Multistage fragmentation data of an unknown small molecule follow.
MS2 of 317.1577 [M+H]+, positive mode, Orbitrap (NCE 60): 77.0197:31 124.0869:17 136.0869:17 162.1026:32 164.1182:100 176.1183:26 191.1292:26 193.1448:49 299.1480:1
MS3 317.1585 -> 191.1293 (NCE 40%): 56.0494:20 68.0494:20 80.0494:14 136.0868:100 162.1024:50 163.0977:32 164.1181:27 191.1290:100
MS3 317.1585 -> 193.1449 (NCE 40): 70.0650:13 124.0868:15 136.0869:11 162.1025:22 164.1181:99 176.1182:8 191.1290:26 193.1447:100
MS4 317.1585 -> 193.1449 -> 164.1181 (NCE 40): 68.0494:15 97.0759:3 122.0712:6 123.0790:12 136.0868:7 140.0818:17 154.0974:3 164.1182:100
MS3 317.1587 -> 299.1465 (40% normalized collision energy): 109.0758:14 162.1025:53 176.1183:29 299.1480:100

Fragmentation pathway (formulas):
C14H20F3N4O+ -(C4H5F3O)-> C10H15N4+
C14H20F3N4O+ -(C4H3F3O)-> C10H17N4+ -(CH3N)-> C9H14N3+
C14H20F3N4O+ -(H2O)-> C14H18F3N4+
FORMULA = C14H19F3N4O
SMILES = O=C(CCC(F)(F)F)N1CCCC(c2n[nH]c(C3CC3)n2)C1
